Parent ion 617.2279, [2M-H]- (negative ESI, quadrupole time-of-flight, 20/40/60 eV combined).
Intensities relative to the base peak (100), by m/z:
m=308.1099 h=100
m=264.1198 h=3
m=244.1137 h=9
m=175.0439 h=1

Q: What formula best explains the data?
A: C16H17F2NO3
Q: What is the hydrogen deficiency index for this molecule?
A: 8
